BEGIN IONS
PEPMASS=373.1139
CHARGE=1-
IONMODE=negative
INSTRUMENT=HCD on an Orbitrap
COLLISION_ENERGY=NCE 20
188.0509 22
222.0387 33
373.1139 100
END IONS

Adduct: [M-H]-
Formula: C18H19FN4O2S
Smiles: CCc1nn(C)cc1NC(=O)Cn1c(-c2ccc(F)cc2)c(C)sc1=O
